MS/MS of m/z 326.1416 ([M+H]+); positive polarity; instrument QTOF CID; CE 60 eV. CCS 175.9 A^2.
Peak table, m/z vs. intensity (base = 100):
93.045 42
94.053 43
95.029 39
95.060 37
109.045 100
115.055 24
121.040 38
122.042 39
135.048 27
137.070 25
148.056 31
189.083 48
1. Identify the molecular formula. C17H16FN5O
2. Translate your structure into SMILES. Cc1nnccc1C(=O)NCCc1ccn(-c2ccc(F)cc2)n1
